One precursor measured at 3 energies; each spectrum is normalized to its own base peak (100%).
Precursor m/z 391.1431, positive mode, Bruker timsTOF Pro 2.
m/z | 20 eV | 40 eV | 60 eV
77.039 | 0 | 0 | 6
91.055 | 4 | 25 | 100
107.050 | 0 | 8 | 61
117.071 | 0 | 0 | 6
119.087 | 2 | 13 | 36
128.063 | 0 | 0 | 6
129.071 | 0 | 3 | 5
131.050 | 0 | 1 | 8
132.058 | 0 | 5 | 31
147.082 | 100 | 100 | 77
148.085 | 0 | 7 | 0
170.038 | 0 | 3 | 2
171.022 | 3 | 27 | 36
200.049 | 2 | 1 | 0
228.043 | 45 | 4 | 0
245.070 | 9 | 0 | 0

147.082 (C10H11O+) rules the low-energy spectrum, and 91.055 (C7H7+) rules the high-energy one.
Question: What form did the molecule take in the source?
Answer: [M+H]+
Question: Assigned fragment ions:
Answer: 228.043 C10H11ClNO3+; 171.022 C8H8ClO2+; 147.082 C10H11O+; 119.087 C9H11+; 107.050 C7H7O+; 91.055 C7H7+
Question: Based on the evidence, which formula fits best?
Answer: C20H23ClN2O4
Question: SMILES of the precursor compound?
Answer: COc1cc(CNC2CCCOc3ccccc32)cc(Cl)c1OCC(N)=O
